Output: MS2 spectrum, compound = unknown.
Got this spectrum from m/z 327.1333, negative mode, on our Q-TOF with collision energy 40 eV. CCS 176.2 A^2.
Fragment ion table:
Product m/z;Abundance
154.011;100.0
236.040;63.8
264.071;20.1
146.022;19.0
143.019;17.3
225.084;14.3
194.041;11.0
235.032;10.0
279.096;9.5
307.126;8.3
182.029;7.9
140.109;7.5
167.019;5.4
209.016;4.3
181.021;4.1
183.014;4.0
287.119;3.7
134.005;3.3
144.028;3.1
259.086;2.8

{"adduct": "[M-H]-", "formula": "C16H19F3N2O2", "groups": "amide; benzene ring; aryl fluoride", "smiles": "C(C(=O)Nc1ccc(F)c(F)c1F)N(CCC)C(=O)C1CCC1"}
